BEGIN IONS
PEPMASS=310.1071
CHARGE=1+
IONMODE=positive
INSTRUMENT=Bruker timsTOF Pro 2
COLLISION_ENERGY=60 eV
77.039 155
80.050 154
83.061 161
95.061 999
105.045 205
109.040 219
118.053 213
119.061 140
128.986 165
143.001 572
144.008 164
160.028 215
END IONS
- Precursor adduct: [M+H]+
- Candidate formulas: C13H16ClN5O2 (+1.8 ppm), C11H21ClN3O3P (-3.5 ppm), C11H12F5N5 (-4.7 ppm), C8H14ClF2N9 (-9.9 ppm); 48 CHNOPSFCl formulas within 10 ppm
- State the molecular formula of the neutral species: C13H16ClN5O2
- Present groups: methoxy, pyrazole, pyrimidine, aryl chloride
- Identify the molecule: 5-chloro-2-methoxy-N-[(2S,3S)-2-(1-methyl-1H-pyrazol-5-yl)oxolan-3-yl]pyrimidin-4-amine
- Annotated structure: COc1ncc(Cl)c(NC2CCOC2c2ccnn2C)n1
